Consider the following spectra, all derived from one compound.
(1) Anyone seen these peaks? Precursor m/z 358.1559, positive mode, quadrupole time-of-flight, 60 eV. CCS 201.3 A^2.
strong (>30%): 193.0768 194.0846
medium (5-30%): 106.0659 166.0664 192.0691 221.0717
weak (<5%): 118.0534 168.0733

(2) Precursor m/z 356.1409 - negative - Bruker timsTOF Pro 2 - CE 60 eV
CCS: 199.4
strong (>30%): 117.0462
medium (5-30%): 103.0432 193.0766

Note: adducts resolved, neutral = 357.1486 from 358.1559 as [M+H]+, 357.1482 from 356.1409 as [M-H]-.
Q: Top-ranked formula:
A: C22H19N3O2
Q: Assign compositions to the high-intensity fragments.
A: from the [M-H]- precursor, 193.0766 C13H9N2-, 117.0462 C7H5N2-, 103.0432 C7H5N-
Q: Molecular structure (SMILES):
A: c1cc(COC)ccc1NC(=O)c1ccc(-n2cnc3ccccc32)cc1
